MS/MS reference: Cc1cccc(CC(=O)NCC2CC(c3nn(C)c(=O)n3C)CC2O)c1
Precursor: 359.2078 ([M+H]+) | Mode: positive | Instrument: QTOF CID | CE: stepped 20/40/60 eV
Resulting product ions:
DOMINANT (above 30% of base peak): [192.114 [C10H14N3O+]; 341.198 [C19H25N4O2+]; 209.140 [C10H17N4O+]; 105.071 [C8H9+]]
INTERMEDIATE (5-30%): [359.209 [C19H27N4O3+]; 180.114 [C9H14N3O+]; 79.055 [C6H7+]; 135.093; 126.067 [C5H8N3O+]]
MINOR (below 5%): [164.083 [C8H10N3O+]; 114.067 [C4H8N3O+]; 77.039 [C6H5+]; 227.151 [C10H19N4O2+]; 134.097 [C9H12N+]; 177.091; 94.066 [C6H8N+]]
CCS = 189.6
